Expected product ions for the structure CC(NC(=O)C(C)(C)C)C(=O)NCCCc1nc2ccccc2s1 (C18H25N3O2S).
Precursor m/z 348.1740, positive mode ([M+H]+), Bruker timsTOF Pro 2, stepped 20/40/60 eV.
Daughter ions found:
# DOMINANT
176.053 [C10H10NS+], 193.080 [C10H13N2S+], 348.174 [C18H26N3O2S+]
# INTERMEDIATE
128.108 [C7H14NO+], 148.022 [C8H6NS+], 156.102 [C8H14NO2+], 178.051
# MINOR
85.065 [C5H9O+], 109.011, 195.077, 330.163 [C18H24N3OS+]
CCS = 184.5
